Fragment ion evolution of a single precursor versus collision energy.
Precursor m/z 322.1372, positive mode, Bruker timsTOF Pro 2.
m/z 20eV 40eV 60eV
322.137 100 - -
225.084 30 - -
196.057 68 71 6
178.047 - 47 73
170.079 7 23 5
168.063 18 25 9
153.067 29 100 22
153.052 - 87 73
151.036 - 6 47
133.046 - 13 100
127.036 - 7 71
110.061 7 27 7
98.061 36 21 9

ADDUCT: [M+H]+
FRAGMENTS: 225.084 C11H11F2N2O+, 196.057 C10H8F2NO+, 178.047 C10H6F2N+, 170.079 C9H10F2N+, 168.063 C9H8F2N+, 153.067 C7H9N2O2+, 153.052 C9H7F2+, 151.036 C9H5F2+
FORMULA: C16H17F2N3O2
SMILES: Cc1noc(C)c1CNC(=O)N1CCc2c(F)ccc(F)c2C1
